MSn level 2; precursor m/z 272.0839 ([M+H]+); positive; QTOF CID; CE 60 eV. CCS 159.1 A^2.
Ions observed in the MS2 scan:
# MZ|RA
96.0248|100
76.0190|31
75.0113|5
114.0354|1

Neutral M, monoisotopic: 271.0757. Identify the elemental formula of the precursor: C14H11FN3O2+. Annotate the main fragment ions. 96.0248 C5H3FN+. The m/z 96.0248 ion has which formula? C5H3FN+. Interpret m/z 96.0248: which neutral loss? C9H8N2O2. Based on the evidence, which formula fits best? C14H10FN3O2. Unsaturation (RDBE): 11. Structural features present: methoxy, benzene ring, pyridine, aryl fluoride. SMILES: c1cc(-c2noc(-c3ccc(F)cn3)n2)ccc1OC.
